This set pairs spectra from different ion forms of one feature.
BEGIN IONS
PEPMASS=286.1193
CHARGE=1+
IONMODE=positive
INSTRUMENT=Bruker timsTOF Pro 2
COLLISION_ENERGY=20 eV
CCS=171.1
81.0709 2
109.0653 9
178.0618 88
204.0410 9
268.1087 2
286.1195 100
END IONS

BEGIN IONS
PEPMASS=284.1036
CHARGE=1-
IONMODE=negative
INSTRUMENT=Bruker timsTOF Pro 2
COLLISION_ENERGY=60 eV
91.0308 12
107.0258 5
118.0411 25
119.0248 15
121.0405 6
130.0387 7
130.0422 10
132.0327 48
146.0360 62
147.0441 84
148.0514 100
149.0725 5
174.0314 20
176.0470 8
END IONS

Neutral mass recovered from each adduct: 285.1120 from 286.1193 as [M+H]+, 285.1109 from 284.1036 as [M-H]-.
Composition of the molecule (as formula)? C15H15N3O3
Identify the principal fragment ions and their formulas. from the [M+H]+ precursor, 204.0410 C9H6N3O3+; 178.0618 C8H8N3O2+; 109.0653 C7H9O+
2D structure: O=C(Nc1nc2cc3c(cc2[nH]1)OCO3)C1C2CCCC21
